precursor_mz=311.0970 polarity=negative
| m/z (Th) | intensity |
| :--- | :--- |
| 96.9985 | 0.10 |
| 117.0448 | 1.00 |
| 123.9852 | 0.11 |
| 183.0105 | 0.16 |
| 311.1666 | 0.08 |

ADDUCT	[M-H]-
FORMULA	C16H16N4OS
FRAGMENTS	96.9985 C4H3NS-
SMILES	O=C(Nc1cccs1)N(Cc1cnc2ccccn12)C1CC1
INSTRUMENT	Orbitrap ID-X
COLLISION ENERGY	45% (normalized)
